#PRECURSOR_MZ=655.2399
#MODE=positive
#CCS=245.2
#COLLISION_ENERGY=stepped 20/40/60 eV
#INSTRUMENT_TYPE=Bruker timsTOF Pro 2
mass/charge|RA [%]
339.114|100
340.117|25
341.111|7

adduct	[2M+Na]+
neutral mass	316.1245
formula	C17H20N2O2S
